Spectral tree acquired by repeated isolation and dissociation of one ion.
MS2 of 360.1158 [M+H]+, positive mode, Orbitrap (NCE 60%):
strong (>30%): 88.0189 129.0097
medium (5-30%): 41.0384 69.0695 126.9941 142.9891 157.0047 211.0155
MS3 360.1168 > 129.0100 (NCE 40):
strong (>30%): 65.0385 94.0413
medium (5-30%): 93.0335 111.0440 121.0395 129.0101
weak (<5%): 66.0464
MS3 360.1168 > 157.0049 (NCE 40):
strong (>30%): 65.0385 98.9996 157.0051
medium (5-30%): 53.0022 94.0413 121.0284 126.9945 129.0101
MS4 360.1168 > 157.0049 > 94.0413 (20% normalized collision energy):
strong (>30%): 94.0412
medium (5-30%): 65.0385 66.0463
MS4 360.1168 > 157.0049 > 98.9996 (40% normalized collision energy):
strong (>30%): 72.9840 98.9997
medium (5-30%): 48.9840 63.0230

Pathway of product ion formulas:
C17H21ClF2NO3+ -(C11H15F2NO2)-> C6H6ClO+
C17H21ClF2NO3+ -(C10H15F2NO)-> C7H6ClO2+ -(CClO)-> C6H6O+
C17H21ClF2NO3+ -(C10H15F2NO)-> C7H6ClO2+ -(C2H2O2)-> C5H4Cl+
Formula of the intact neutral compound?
C17H20ClF2NO3
Best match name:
9-chloro-N-(cyclobutylmethyl)-N-(2,2-difluoroethyl)-3,4-dihydro-2H-1,5-benzodioxepine-7-carboxamide
Which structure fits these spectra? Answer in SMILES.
c1(C(=O)N(CC(F)F)CC2CCC2)cc(Cl)c2c(c1)OCCCO2
